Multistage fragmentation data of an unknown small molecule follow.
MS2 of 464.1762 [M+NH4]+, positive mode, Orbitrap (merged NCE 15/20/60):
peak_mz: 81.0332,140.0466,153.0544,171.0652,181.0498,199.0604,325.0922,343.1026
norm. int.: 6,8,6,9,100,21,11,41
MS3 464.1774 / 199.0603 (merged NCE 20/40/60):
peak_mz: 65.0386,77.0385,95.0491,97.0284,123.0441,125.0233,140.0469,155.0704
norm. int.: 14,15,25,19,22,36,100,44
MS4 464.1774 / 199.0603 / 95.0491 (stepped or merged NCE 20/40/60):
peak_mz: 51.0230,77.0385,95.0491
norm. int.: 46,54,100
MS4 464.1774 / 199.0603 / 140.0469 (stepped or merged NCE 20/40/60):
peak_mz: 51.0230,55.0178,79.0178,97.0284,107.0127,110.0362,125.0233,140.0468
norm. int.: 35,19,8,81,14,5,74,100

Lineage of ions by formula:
C19H30NO12+, minus C10H19NO7 gives C9H11O5+, minus C3H4O4 gives C6H7O+
C19H30NO12+, minus C10H19NO7 gives C9H11O5+, minus C2H3O2 gives C7H8O3+
formula: C19H26O12
class: Phenylpropanoids and polyketides > Tannins > Hydrolyzable tannins
smiles: C1(O)C(O)C(COC(=O)c2cc(OC)c(O)c(OC)c2)OC(OC(C)(C)C(=O)O)C1O
